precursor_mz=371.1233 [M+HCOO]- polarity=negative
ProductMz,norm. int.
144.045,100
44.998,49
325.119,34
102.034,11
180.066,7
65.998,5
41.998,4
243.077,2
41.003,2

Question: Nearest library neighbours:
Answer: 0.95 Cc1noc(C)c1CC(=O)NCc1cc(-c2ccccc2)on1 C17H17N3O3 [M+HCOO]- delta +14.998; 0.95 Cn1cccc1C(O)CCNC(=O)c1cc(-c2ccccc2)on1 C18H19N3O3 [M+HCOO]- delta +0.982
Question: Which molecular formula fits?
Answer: C18H18N2O4
Question: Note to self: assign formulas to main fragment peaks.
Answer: 325.119 C18H17N2O4-, 180.066 C9H10NO3-, 144.045 C9H6NO-, 65.998 C3NO-, 41.998 CNO-
Question: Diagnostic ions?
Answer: 41.998 = cyanate
Question: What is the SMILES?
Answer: CC(O)(CNC(=O)c1cc(-c2ccccc2)on1)Cc1ccco1
Question: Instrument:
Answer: Orbitrap ID-X
Question: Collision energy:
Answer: stepped or merged NCE 15/20/60
